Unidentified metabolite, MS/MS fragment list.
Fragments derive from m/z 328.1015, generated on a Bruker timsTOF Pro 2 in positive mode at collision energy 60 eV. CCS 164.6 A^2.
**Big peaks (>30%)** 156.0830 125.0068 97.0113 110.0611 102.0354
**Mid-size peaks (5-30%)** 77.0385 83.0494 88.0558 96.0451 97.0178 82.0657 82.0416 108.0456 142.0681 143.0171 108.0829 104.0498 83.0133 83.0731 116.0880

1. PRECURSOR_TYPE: [M+H]+
2. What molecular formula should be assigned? C15H18FNO4S
3. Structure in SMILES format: O=C(N1CC(F)C1)C1(S(=O)(=O)c2ccccc2)CCOCC1
4. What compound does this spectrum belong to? 1-[4-(benzenesulfonyl)oxane-4-carbonyl]-3-fluoroazetidine
